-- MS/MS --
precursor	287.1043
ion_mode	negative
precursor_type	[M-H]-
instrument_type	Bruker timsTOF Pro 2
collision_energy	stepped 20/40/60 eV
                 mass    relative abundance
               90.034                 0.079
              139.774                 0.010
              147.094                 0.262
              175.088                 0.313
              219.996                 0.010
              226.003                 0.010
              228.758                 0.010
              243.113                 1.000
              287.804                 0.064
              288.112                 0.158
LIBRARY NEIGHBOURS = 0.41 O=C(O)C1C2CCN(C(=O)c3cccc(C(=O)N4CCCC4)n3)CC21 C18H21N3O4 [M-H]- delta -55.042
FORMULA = C15H16N2O4
FRAGMENTS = 243.113 C14H15N2O2-, 175.088 C10H11N2O-, 147.094 C9H11N2-, 90.034 C6H4N-
NEUTRAL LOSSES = CO2 (carbon dioxide) to 243.113
GROUPS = carboxylic acid, amide, lactam, benzene ring
SMILES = O=C(O)C1CC1C(=O)Nc1cccc(N2CCCC2=O)c1
NAME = 2-{[3-(2-oxopyrrolidin-1-yl)phenyl]carbamoyl}cyclopropane-1-carboxylic acid
